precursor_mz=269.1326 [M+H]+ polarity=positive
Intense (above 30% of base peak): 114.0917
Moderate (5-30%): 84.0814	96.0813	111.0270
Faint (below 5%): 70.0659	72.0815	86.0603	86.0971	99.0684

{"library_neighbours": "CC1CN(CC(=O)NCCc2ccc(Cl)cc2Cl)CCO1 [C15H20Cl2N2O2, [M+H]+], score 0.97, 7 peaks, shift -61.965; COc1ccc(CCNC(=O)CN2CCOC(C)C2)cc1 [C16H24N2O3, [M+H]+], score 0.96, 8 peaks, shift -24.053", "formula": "C13H20N2O2S", "precursor_ion": "C13H21N2O2S+", "fragments": "114.0917 C6H12NO+; 111.0270 C6H7S+; 99.0684 C5H9NO+; 96.0813 C6H10N+; 84.0814 C5H10N+", "smiles": "CC1CN(CC(=O)NCCc2cccs2)CCO1", "instrument": "Bruker timsTOF Pro 2", "collision_energy": "40 eV", "ccs": "161.7"}
